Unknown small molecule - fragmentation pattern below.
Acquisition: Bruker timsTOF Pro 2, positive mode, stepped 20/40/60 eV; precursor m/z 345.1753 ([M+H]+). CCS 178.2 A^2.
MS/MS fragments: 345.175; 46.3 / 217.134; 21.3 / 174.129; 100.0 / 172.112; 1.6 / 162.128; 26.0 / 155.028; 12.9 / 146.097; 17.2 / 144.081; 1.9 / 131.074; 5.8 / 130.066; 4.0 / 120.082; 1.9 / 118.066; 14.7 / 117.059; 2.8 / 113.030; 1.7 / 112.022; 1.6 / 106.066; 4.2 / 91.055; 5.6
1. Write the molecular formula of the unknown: C18H24N4OS
2. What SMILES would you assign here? Cc1ncsc1CNC(=O)NCc1ccccc1N1CCCCC1
